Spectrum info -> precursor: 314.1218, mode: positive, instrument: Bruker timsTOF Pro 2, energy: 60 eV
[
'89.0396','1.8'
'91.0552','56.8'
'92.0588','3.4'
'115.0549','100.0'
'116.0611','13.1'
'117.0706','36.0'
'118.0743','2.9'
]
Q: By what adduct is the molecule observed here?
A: [M+H]+
Q: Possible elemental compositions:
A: C9H20ClN5O5 (-2.5 ppm), C18H19NO2S (+2.8 ppm), C12H21F2NO4S (-4.5 ppm), C10H24ClN5S2 (-5.2 ppm), C7H16F5N5O3 (-9.0 ppm); 41 CHNOPSFCl formulas within 10 ppm
Q: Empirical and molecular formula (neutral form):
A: C18H19NO2S
Q: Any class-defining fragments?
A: 91.0552 = benzyl/tropylium
Q: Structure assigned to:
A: N-({bicyclo[4.2.0]octa-1,3,5-trien-7-yl}methyl)-2,3-dihydro-1H-indene-5-sulfonamide
Q: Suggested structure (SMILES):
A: c12ccccc1C(CNS(=O)(=O)c1ccc3c(c1)CCC3)C2
